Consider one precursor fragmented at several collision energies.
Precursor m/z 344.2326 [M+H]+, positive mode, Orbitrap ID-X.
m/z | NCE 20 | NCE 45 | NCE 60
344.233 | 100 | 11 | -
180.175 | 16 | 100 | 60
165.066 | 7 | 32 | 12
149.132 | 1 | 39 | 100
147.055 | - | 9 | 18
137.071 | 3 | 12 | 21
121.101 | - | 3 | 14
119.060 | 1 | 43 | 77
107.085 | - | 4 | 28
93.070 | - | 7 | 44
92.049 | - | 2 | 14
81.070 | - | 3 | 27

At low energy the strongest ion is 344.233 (C20H30N3O2+), but at high energy 149.132 (C11H17+) outgrows it.
Fragments: 180.175 C12H22N+; 165.066 C8H9N2O2+; 149.132 C11H17+; 147.055 C8H7N2O+; 137.071 C7H9N2O+; 121.101 C9H13+; 119.060 C7H7N2+; 107.085 C8H11+
Formula: C20H29N3O2
Smiles: CN(CC12CC3CC(CC(C3)C1)C2)C(=O)c1cn[nH]c1C1CCOC1
